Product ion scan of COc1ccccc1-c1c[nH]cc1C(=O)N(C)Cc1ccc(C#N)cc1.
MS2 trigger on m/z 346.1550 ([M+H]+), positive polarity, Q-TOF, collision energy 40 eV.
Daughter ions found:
{"ms2": {"116.0500": [100, "C8H6N+"], "185.0478": [82, "C11H7NO2+"], "200.0712": [48, "C12H10NO2+"], "172.0766": [18, "C11H10NO+"], "173.0839": [12, "C11H11NO+"], "89.0393": [7, "C7H5+"], "144.0815": [6, "C10H10N+"], "158.0610": [3, "C10H8NO+"], "145.0653": 2, "155.0503": [2, "C11H7O+"]}}
